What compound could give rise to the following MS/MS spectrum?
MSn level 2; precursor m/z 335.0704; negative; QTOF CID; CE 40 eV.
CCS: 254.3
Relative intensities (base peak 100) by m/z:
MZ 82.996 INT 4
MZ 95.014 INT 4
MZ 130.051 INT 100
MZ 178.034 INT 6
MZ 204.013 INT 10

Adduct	[M-H]-
Formula	C15H16N2O5S
Smiles	Cc1oc(-c2cccs2)nc1CC(=O)N1CCOCC1C(=O)O
